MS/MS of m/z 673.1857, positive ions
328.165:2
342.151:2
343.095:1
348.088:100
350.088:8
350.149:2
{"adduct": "[2M+Na]+", "neutral_mass": "325.0984", "formula": "C15H19NO5S", "fragments": "348.088 C15H19NNaO5S+", "rdbe": "7", "instrument": "Bruker timsTOF Pro 2", "collision_energy": "20/40/60 eV combined", "ccs": "247.7"}
